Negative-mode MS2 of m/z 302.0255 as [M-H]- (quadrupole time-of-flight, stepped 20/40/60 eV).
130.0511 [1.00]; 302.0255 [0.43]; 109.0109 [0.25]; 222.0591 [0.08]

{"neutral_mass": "303.0332", "candidate_formulas": "C12H14ClNO4S (-1.4 ppm), C9H8F2N5O3P (-1.7 ppm), C13H9N3O4S (+4.6 ppm), C8H10ClN7O2S (+7.4 ppm); 62 CHNOPSFCl formulas within 10 ppm", "formula": "C12H14ClNO4S", "rdbe": "6", "smiles": "O=C(O)C1CN(C(=O)CCc2ccc(Cl)s2)CCO1", "name": "4-[3-(5-chlorothiophen-2-yl)propanoyl]morpholine-2-carboxylic acid"}
